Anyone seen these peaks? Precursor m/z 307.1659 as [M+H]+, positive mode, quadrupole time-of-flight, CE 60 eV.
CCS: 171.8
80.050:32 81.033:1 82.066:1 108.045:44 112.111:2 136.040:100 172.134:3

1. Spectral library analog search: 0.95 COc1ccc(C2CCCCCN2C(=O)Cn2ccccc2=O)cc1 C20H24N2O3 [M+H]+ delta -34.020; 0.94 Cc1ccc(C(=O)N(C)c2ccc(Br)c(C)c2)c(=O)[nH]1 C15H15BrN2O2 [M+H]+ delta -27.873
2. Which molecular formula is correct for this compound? C16H22N2O4
3. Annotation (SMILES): Cc1ccc(C(=O)OCC(=O)N2CCCCCCC2)c(=O)[nH]1
